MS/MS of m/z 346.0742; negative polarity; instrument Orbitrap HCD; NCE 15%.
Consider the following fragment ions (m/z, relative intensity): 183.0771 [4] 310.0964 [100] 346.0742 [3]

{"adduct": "[M+Cl]-", "candidate_formulas": "C13H10FN9 (+1.5 ppm), C11H21NO7S (+3.0 ppm), C14H18ClN3O3 (+3.6 ppm), C12H20ClF2N3S (+4.3 ppm), C12H15ClFN7 (-4.3 ppm); 19 CHNOPSFCl formulas within 5 ppm", "formula": "C14H18ClN3O3", "groups": "amide, alcohol, tertiary amine, benzene ring, piperidine, aryl chloride", "smiles": "C(=O)(CN1CCCC(O)(C(N)=O)C1)Nc1ccccc1Cl"}
